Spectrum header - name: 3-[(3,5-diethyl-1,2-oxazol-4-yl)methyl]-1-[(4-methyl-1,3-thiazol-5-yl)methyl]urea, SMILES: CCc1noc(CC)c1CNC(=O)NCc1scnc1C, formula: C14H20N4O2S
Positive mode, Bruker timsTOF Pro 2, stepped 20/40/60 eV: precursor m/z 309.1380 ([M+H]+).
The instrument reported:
Big peaks (30-100%) at m/z 309.139 [C14H21N4O2S+] / 155.028 [C6H7N2OS+].
Mid-size peaks (5-30%) at m/z 184.055 [C7H10N3OS+] / 181.098 [C9H13N2O2+] / 138.092 [C8H12NO+] / 126.092 [C7H12NO+] / 113.030 [C5H7NS+] / 112.023 [C5H6NS+] / 110.061 [C6H8NO+] / 100.023 [C4H6NS+].
Small peaks (0-5%) at m/z 155.119 [C8H15N2O+] / 85.012.
CCS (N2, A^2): 169.5
